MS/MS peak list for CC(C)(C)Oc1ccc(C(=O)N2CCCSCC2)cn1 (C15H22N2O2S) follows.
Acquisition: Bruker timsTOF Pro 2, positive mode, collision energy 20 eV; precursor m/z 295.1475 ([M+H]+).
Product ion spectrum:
118.067   246 C5H12NS+; 118.072   45; 122.023   999 C6H4NO2+; 123.033   132; 239.074   44; 239.079   146; 239.083   345 C11H15N2O2S+; 240.091   56 C11H16N2O2S+; 241.083   22
